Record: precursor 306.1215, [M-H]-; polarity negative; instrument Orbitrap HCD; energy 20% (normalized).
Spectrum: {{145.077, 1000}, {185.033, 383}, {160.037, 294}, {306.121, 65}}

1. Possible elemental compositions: C8H20F3N5O2S (-0.7 ppm), C13H23ClFN3S (+0.8 ppm), C10H18FN5O5 (-1.4 ppm), C16H16F3N3 (-2.8 ppm), C12H22ClN3O4 (-3.6 ppm); 13 CHNOPSFCl formulas within 5 ppm
2. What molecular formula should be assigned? C16H16F3N3
3. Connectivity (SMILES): Cc1cc(C)cc(NC(N)=Nc2ccccc2C(F)(F)F)c1
4. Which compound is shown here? 1A-116
